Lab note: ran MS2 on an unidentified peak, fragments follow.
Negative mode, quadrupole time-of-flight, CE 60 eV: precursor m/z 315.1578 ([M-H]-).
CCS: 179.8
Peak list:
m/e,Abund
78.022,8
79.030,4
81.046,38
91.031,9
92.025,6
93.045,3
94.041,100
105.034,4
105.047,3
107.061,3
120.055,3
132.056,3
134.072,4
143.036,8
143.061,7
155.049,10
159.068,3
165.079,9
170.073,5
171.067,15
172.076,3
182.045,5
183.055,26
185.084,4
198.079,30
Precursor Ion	C15H19N6O2-
Formula	C15H20N6O2
Rdbe	9
Groups	amide; aniline nitrogen; pyrazole
Smiles	CCNC(=O)c1ccc(NC2CCOC2c2ccnn2C)nn1
